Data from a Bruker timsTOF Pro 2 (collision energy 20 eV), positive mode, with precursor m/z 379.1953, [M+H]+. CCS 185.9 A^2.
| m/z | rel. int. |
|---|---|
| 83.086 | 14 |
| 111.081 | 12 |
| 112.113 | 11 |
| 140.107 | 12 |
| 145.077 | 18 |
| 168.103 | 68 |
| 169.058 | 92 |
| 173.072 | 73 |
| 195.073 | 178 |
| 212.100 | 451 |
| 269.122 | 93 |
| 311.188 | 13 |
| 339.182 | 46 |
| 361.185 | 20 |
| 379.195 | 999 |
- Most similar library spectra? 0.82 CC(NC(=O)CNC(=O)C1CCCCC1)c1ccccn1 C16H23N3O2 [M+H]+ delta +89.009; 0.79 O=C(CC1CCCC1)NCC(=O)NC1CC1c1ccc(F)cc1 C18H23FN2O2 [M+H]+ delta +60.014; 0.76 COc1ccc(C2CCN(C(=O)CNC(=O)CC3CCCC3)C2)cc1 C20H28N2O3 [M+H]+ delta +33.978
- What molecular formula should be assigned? C19H24F2N4O2
- Main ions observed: 339.182 C19H23N4O2+; 269.122 C12H15F2N4O+; 212.100 C10H12F2N3+; 195.073 C10H9F2N2+; 169.058 C8H7F2N2+; 168.103 C9H14NO2+
- What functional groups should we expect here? amide, benzene ring, imidazole
- Predicted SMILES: C1CCCCC1C(=O)NCC(=O)NC(C)c1nc2ccccc2n1C(F)F
